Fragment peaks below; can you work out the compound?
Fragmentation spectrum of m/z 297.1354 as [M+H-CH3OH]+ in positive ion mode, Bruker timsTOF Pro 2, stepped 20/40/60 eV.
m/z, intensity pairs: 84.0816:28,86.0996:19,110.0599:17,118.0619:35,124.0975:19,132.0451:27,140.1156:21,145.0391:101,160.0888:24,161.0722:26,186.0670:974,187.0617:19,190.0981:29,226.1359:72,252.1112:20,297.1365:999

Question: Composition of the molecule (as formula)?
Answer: C17H20N4O3
Question: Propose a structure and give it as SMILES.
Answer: COC(=O)NC1(C(=O)Nc2ccc(-c3ncc[nH]3)cc2)CCCC1
